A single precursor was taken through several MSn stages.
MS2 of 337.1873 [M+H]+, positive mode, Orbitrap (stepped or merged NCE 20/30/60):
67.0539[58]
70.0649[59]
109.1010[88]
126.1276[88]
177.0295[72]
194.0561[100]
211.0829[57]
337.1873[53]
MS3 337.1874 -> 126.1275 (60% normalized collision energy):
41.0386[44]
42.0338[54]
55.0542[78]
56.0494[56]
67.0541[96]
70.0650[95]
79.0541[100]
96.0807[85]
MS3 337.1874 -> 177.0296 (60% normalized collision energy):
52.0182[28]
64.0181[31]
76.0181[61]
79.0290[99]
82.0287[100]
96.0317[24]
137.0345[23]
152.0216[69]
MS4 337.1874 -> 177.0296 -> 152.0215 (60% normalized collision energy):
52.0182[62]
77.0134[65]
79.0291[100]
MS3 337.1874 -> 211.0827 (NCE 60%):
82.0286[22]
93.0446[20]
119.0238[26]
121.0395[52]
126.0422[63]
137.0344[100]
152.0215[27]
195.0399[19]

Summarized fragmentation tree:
C16H25N4O4+ -(C8H9N3O4)-> C8H16N+
C16H25N4O4+ -(C8H20N2O)-> C8H5N2O3+ -(C2H)-> C6H4N2O3+
C16H25N4O4+ -(C8H14O)-> C8H11N4O3+
FORMULA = C16H24N4O4
SMILES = COc1ncc(NC(=O)NC2CC(C)(C)OC2(C)C)cc1C(N)=O
